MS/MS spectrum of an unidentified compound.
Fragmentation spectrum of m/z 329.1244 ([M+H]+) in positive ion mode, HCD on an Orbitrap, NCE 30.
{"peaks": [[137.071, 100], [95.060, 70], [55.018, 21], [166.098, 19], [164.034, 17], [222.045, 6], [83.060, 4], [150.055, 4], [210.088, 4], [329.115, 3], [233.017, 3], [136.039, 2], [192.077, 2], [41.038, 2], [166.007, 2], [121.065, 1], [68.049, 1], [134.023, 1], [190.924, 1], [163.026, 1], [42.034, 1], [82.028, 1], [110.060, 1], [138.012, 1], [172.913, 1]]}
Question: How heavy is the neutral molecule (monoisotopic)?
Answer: 328.1172
Question: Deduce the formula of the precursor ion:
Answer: C16H17N4O4+
Question: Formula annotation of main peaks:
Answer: 166.098 C8H12N3O+, 164.034 C8H6NO3+, 150.055 C8H8NO2+, 137.071 C7H9N2O+, 95.060 C5H7N2+, 83.060 C4H7N2+, 55.018 C3H3O+
Question: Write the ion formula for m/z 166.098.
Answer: C8H12N3O+
Question: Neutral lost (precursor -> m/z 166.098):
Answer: C8H5NO3
Question: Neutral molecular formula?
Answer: C16H16N4O4
Question: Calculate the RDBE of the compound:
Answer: 11
Question: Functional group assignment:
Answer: urea; benzene ring
Question: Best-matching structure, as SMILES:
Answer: O=C(Nc1ccc2c(c1)OCO2)N1CC(c2nc(C3CC3)no2)C1
